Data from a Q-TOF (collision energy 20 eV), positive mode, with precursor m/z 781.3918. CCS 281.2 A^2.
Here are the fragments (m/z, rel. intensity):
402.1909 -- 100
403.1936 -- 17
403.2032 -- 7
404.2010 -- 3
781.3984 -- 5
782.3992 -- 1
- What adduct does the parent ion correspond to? [2M+Na]+
- MolecularFormula: C21H25N5O2
